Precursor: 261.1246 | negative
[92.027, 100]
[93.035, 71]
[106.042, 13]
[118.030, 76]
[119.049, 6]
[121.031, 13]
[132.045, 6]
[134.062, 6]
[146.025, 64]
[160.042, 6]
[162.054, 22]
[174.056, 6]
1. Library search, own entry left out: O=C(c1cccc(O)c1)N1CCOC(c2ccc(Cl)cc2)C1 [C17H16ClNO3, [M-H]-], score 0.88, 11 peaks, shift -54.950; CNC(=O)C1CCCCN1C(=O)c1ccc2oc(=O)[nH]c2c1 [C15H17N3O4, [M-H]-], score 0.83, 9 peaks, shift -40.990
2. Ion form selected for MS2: [M-H]-
3. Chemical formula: C14H18N2O3
4. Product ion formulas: 162.054 C9H8NO2-, 146.025 C8H4NO2-, 134.062 C8H8NO-, 121.031 C7H5O2-, 118.030 C7H4NO-, 106.042 C7H6O-, 93.035 C6H5O-, 92.027 C6H4O-
5. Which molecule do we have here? 1-[4-(3-hydroxybenzoyl)-1,4-diazepan-1-yl]ethan-1-one
6. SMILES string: CC(=O)N1CCCN(C(=O)c2cccc(O)c2)CC1
7. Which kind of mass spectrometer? Bruker timsTOF Pro 2
8. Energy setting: 60 eV
9. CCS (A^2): 164.5
